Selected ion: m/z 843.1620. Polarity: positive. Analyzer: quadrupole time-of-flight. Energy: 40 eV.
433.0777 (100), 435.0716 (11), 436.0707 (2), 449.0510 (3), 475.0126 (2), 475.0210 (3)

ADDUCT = [2M+Na]+
NEUTRAL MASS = 410.0871
FORMULA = C20H18N4O2S2
